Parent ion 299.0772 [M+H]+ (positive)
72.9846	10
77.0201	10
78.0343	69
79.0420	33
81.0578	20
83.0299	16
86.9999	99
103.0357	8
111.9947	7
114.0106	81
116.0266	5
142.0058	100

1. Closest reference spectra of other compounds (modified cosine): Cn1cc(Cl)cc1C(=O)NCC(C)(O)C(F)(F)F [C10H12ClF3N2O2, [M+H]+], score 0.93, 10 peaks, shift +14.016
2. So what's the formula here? C11H14ClF3N2O2
3. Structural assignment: CCC(NC(=O)c1cc(Cl)cn1C)C(O)C(F)(F)F
4. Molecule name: 4-chloro-1-methyl-N-(1,1,1-trifluoro-2-hydroxypentan-3-yl)-1H-pyrrole-2-carboxamide
5. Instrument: Bruker timsTOF Pro 2
6. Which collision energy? 60 eV
7. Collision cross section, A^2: 159.9
